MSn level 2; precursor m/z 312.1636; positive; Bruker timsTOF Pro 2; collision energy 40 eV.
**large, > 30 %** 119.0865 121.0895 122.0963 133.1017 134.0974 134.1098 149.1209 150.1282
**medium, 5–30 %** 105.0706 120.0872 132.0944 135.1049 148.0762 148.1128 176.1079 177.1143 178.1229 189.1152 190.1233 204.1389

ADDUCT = [M+H]+
CANDIDATE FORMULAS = C16H25NO3S (+2.6 ppm), C14H27F2NS2 (+3.3 ppm), C12H25NO8 (-5.4 ppm), C9H19F6N5 (+6.0 ppm), C16H22FNO4 (+9.8 ppm); 23 CHNOPSFCl formulas within 10 ppm
FORMULA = C16H25NO3S
SMILES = CCN(C(=O)C(C)S(=O)(=O)C(C)C)c1cc(C)cc(C)c1
